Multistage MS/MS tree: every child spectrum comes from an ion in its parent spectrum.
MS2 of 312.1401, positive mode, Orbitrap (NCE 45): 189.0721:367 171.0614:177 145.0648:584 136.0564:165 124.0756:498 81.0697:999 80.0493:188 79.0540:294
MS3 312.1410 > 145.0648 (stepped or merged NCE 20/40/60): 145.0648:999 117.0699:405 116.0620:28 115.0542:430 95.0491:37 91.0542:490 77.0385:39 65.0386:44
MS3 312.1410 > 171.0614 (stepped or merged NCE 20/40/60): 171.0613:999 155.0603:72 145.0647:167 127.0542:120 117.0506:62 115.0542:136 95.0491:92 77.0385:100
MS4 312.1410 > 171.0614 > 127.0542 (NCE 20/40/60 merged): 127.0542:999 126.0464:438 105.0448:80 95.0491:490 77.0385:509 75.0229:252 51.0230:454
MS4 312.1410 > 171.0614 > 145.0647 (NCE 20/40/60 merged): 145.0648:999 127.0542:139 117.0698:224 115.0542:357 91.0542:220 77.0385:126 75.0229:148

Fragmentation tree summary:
C17H19BNO4+ -(C7H10BNO3)-> C10H9O+
C17H19BNO4+ -(C7H11NO2)-> C10H8BO2+ -(BHO2)-> C10H7+
- Precursor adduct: [M+H-H2O]+
- State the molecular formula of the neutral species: C17H20BNO5
- What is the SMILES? O=C(NC(Cc1coc2ccccc12)B(O)O)C1CC2CCC1O2
